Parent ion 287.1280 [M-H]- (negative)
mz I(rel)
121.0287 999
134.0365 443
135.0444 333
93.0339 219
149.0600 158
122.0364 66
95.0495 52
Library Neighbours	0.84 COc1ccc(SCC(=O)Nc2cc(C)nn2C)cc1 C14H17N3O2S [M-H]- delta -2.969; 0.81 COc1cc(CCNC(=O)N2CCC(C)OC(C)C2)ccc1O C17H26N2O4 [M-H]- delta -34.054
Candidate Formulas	C12H21ClN4O2 (-0.1 ppm), C7H18F2N6O4 (-1.7 ppm), C8H19F3N6S (+3.0 ppm), C17H20O4 (-3.1 ppm); 12 CHNOPSFCl formulas within 5 ppm
Formula	C17H20O4
Rdbe	8
Smiles	COc1ccc(CCC(O)c2cccc(O)c2)cc1OC
Name	(R)-3-(3-(3,4-DIMETHOXYPHENYL)-1-HYDROXYPROPYL)PHENOL
Instrument	Orbitrap ID-X
Collision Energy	60% (normalized)
